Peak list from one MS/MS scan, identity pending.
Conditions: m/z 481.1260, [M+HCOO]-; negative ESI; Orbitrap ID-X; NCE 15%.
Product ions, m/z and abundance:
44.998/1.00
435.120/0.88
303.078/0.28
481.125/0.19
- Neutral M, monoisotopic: 436.1289
- Propose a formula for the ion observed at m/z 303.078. C17H16ClO3-
- Neutral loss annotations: CH2O2 (formic acid from the adduct) to 435.120
- Empirical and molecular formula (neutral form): C22H25ClO7
- Ring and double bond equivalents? 10
- Structure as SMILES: c1(OCC)ccc(Cc2cc(C34OCC(CO)(O3)C(O)C(O)C4O)ccc2Cl)cc1
- Name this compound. Ertugliflozin
